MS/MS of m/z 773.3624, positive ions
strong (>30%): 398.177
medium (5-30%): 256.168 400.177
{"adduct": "[2M+Na]+", "formula": "C21H29NO3S", "fragments": "398.177 C21H29NNaO3S+, 256.168 C15H23NNaO+", "groups": "amide; sulfone; benzene ring; piperidine", "smiles": "O=C(C1CCC2(CCC2)CC1)N1CCC(S(=O)(=O)c2ccccc2)CC1", "instrument": "Bruker timsTOF Pro 2", "collision_energy": "60 eV", "ccs": "277.5"}
